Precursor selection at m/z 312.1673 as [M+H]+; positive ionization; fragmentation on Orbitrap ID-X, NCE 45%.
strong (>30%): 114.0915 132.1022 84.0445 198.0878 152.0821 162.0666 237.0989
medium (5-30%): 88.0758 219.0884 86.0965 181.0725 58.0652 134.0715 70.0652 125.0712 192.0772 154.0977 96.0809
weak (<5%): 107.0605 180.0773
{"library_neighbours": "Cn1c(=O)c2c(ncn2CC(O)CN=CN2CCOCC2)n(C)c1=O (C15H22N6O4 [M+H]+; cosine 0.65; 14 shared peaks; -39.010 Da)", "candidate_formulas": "C13H21N5O4 (+2.2 ppm), C11H23F2N5OS (+2.8 ppm), C13H29NO3S2 (+3.7 ppm), C8H22ClN9O2 (+4.9 ppm); 11 CHNOPSFCl formulas within 5 ppm", "formula": "C13H21N5O4", "class": "Organoheterocyclic compounds > Imidazopyrimidines > Purines and purine derivatives", "groups": "alcohol, tertiary amine, imidazole, pyrimidine", "smiles": "CN(CCO)CC(O)Cn1cnc2c1c(=O)n(C)c(=O)n2C", "name": "Xanthinol"}
